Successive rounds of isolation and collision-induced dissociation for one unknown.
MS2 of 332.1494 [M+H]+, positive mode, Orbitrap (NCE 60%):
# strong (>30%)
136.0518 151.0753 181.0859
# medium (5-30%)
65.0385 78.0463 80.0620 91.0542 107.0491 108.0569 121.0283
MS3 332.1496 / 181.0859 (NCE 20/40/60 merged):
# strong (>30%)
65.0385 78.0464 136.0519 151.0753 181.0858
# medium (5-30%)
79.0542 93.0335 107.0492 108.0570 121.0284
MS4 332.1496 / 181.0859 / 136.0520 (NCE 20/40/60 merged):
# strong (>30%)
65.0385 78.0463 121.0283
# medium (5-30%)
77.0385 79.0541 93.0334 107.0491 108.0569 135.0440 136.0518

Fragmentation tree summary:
C18H22NO5+, minus C8H9NO2 gives C10H13O3+, minus C2H5O gives C8H8O2+
1. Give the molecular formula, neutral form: C18H21NO5
2. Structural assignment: O(C)c1cc(CNCc2ccc3c(c2)OCO3)c(OC)cc1OC
